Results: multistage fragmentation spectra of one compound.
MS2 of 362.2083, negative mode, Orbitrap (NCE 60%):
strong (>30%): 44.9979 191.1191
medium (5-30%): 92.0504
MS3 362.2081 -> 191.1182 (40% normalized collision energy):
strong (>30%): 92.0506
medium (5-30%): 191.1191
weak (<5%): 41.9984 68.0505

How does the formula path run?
C19H28N3O4- -(C8H13NO3)-> C11H15N2O-
Precursor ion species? [M+HCOO]-. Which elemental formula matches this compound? C18H27N3O2. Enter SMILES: c1ccc(NC(=O)NC2CCCCC2)cc1C(=O)NCCCC.
